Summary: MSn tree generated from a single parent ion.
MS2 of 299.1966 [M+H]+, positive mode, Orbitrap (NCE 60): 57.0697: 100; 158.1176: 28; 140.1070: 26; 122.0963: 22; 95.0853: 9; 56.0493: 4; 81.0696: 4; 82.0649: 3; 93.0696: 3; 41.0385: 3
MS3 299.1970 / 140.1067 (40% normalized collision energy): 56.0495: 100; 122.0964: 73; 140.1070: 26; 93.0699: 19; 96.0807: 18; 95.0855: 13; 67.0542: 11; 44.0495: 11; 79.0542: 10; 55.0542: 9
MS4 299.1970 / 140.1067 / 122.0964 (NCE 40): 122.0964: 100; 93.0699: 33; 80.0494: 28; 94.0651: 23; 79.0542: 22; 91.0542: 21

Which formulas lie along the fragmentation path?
C15H27N2O4+, minus C7H13NO3 gives C8H14NO+, minus H2O gives C8H12N+
Empirical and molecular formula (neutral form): C15H26N2O4. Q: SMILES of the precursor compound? CC(C)(C)C(=O)NCC(=O)N1CCC(CCC(=O)O)CC1.
